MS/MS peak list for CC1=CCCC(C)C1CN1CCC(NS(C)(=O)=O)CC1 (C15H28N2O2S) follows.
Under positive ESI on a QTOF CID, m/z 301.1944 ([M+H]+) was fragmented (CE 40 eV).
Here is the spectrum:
{98.097, 100}; {81.070, 86}; {206.191, 40}; {123.117, 25}; {95.086, 18}; {79.055, 17}
{301.195, 14}; {84.081, 13}; {70.065, 13}; {124.114, 11}; {191.085, 10}; {164.143, 8}
{67.055, 7}; {121.102, 7}; {93.070, 7}; {96.081, 4}
